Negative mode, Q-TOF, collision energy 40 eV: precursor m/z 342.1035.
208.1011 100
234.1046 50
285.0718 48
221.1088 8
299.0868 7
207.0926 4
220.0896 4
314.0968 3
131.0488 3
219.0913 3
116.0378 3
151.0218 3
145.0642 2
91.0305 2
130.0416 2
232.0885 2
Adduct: [M-H]-
Formula: C16H17N5O2S
Precursor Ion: C16H16N5O2S-
Smiles: Cc1ccc(C)c(S(=O)(=O)Nc2cccc(-c3nnnn3C)c2)c1
